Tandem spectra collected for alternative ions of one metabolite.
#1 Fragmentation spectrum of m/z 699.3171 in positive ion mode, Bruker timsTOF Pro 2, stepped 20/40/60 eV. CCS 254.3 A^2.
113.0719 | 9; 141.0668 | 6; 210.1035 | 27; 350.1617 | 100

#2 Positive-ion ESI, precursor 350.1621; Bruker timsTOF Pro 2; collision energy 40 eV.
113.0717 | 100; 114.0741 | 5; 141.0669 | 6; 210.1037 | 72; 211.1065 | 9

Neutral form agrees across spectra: 349.1549 from 699.3171 as [2M+H]+, 349.1548 from 350.1621 as [M+H]+.
FORMULA: C19H19N5O2
FRAGMENTS: from the [M+H]+ precursor, 210.1037 C13H12N3+, 141.0669 C6H9N2O2+, 113.0717 C5H9N2O+
SMILES: O=C(CN1CCCNC1=O)Nc1cccc(-c2nc3ccccc3[nH]2)c1
